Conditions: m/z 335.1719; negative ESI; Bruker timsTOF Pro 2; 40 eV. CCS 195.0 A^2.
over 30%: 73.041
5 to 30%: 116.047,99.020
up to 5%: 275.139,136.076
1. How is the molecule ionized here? [M-H]-
2. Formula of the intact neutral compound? C16H24N4O4
3. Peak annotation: 116.047 C3H6N3O2-, 99.020 C3H3N2O2-, 73.041 C2H5N2O-
4. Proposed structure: CC(C)(C)OCc1cccc(CNC(=O)NC(C(N)=O)C(N)=O)c1
